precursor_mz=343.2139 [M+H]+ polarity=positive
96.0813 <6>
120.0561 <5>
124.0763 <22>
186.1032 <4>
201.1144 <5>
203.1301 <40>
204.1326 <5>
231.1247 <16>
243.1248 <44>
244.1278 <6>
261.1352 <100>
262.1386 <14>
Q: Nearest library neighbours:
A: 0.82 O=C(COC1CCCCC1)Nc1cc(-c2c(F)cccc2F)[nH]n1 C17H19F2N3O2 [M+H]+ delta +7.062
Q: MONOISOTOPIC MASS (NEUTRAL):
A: 342.2056
Q: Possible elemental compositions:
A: C19H26N4O2 (+3.1 ppm), C11H30N6O4S (+5.0 ppm), C14H32FN2O4P (-5.1 ppm); 32 CHNOPSFCl formulas within 10 ppm
Q: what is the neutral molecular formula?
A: C19H26N4O2
Q: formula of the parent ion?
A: C19H27N4O2+
Q: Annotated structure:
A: O=C(COC1CCCCC1)N1CCC(c2nnc3ccccn23)CC1
Q: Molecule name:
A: 2-(cyclohexyloxy)-1-(4-{[1,2,4]triazolo[4,3-a]pyridin-3-yl}piperidin-1-yl)ethan-1-one
Q: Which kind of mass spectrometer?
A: Bruker timsTOF Pro 2
Q: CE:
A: 40 eV
Q: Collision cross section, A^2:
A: 181.4
